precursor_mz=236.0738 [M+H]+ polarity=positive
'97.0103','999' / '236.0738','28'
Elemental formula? C12H13NO2S. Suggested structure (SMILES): Cc1cc(C(=O)O)c(C)n1Cc1cccs1. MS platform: Orbitrap ID-X. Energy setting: NCE 20.
